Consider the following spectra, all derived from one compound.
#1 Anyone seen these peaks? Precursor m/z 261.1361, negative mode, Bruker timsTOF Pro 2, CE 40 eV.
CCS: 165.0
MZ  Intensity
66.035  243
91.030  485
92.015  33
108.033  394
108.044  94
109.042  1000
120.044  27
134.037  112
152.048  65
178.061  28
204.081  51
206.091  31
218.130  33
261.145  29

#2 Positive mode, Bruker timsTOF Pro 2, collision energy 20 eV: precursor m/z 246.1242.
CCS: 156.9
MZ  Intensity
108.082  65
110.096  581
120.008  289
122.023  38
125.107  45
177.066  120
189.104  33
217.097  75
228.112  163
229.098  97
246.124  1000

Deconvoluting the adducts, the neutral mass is 262.1434 from 261.1361 as [M-H]-; 262.1435 from 246.1242 as [M+H-NH3]+.
Q: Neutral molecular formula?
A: C13H18N4O2
Q: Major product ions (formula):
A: from the [M-H]- precursor, 134.037 C6H4N3O-; 109.042 C5H5N2O-; 108.033 C5H4N2O-; 91.030 C5H3N2-; 66.035 C4H4N-
Q: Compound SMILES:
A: NC(=O)c1ccc(C(=O)NC2(C3CCNC3)CC2)[nH]1
